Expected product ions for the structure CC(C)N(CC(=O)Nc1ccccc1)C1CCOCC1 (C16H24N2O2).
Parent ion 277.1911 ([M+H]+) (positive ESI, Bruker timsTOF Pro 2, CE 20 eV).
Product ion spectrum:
# over 30%
156.139 [C9H18NO+],205.134 [C12H17N2O+],277.191 [C16H25N2O2+]
# 5 to 30%
72.081 [C4H10N+],106.066 [C7H8N+],114.092 [C6H12NO+],163.087 [C9H11N2O+],193.134 [C11H17N2O+],235.144 [C13H19N2O2+]
# up to 5%
94.066 [C6H8N+],112.112 [C7H14N+],151.087 [C8H11N2O+]
